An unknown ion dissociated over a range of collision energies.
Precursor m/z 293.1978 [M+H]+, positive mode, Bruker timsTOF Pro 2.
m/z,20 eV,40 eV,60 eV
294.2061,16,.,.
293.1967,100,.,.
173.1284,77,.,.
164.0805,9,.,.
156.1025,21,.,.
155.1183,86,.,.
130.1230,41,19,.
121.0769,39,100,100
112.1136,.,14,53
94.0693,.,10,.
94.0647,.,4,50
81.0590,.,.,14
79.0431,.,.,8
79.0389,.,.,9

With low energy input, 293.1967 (C15H25N4O2+) is the prominent product ion; with high energy input, 121.0769 (C7H9N2+) is.
FRAGMENTS	173.1284 C8H17N2O2+, 156.1025 C8H14NO2+, 155.1183 C8H15N2O+, 130.1230 C7H16NO+, 121.0769 C7H9N2+, 112.1136 C7H14N+, 94.0647 C6H8N+, 81.0590 C5H7N+
FORMULA	C15H24N4O2
SMILES	CN(CC1CCCC1O)C(=O)NC1CCCc2cn[nH]c21
